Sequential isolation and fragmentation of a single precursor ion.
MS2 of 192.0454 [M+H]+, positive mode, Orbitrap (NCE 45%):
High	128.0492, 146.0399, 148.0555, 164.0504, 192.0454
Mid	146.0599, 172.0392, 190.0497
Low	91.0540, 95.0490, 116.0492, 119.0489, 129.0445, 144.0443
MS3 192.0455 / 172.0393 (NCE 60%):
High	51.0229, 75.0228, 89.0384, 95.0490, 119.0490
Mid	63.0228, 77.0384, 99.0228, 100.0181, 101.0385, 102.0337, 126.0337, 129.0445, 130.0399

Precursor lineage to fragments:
C10H7FNO2+, minus FH gives C10H6NO2+
1. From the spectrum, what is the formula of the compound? C10H6FNO2
2. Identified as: 8-Fluoroquinoline-3-carboxylic acid
3. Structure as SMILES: O=C(O)c1cnc2c(F)cccc2c1
